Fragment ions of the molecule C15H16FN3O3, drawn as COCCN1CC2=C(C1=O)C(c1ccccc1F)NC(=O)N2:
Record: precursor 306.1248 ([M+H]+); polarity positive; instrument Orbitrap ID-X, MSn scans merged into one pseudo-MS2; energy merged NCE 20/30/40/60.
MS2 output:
mz: 211.087, int: 100 (C13H11N2O+)
mz: 274.099, int: 86 (C14H13FN3O2+)
mz: 306.125, int: 66 (C15H17FN3O3+)
mz: 231.093, int: 63 (C13H12FN2O+)
mz: 142.065, int: 31 (C10H8N+)
mz: 115.054, int: 26 (C9H7+)
mz: 183.055, int: 24 (C11H7N2O+)
mz: 170.060, int: 22 (C11H8NO+)
mz: 178.061, int: 11 (C8H8N3O2+)
mz: 128.049, int: 11 (C9H6N+)
mz: 75.023, int: 10 (C6H3+)
mz: 146.060, int: 9
mz: 140.049, int: 8 (C10H6N+)
mz: 56.049, int: 7 (C3H6N+)
mz: 116.049, int: 7 (C8H6N+)
mz: 210.087, int: 6 (C9H12N3O3+)
